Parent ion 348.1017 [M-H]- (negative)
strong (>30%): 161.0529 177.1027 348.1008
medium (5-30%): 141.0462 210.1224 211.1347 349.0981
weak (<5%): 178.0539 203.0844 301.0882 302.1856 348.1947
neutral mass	349.1087
formula	C17H12FN7O
precursor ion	C17H11FN7O-
fragments	161.0529 C9H6FN2-, 141.0462 C9H5N2-
rdbe	15
smiles	O=C(Nc1ccc(-n2cncn2)nc1)c1cnn(-c2ccccc2F)c1
instrument	Bruker timsTOF Pro 2
collision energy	20 eV
ccs	204.0
